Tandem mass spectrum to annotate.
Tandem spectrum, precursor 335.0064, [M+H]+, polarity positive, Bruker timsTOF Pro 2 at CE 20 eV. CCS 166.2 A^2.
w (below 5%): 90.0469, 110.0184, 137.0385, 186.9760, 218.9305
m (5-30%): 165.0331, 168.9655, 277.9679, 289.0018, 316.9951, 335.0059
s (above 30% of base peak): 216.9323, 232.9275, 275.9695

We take [M+H]+, so the intact neutral weighs 335.0064 - 1.0073 = 333.9991 Da.
Allowing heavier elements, C11H15BrN2O3S fits at +1.3 ppm (RDBE 5).
Fragment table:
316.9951 C11H14BrN2O2S+, loss of water (H2O)
289.0018 C10H14BrN2OS+, loss of CH2O2
275.9695 C9H11BrNO2S+, loss of C2H5NO
232.9275 C7H6BrO2S+, loss of C4H10N2O
216.9323 C7H6BrOS+, loss of C4H10N2O2
168.9655 C7H6Br+, loss of C4H10N2O3S
165.0331 C4H9N2O3S+, loss of C7H7Br
110.0184 C6H6S+, loss of C5H10BrN2O3
Give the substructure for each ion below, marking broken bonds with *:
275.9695 *C(C)NS(=O)(=O)c1ccc(Br)cc1C
232.9275 *S(=O)(=O)c1ccc(Br)cc1C
168.9655 *c1ccc(Br)cc1C
165.0331 *S(=O)(=O)NC(C)C(=O)NC
Conclusion: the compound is CNC(=O)C(C)NS(=O)(=O)c1ccc(Br)cc1C, formula C11H15BrN2O3S.
The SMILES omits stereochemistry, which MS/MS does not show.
